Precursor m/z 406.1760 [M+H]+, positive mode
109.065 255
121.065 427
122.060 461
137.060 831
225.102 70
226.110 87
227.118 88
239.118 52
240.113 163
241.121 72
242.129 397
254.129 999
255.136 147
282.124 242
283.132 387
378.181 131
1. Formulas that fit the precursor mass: C23H23N3O4 (-0.3 ppm), C18H23F4N3O3 (+2.9 ppm), C14H32ClN3O6S (-3.2 ppm), C12H26ClF2N7O4 (-3.9 ppm); 60 CHNOPSFCl formulas within 5 ppm
2. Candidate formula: C23H23N3O4
3. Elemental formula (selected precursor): C23H24N3O4+
4. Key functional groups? amide, methoxy, nitrile, benzene ring
5. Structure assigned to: N-[3-cyano-1-(4-methoxyphenyl)-4,5-dimethyl-1H-pyrrol-2-yl]-2-(4-methoxyphenoxy)acetamide
6. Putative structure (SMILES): O(CC(=O)Nc1c(C#N)c(C)c(C)n1-c1ccc(OC)cc1)c1ccc(OC)cc1
7. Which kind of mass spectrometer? Orbitrap ID-X
8. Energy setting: NCE 30%
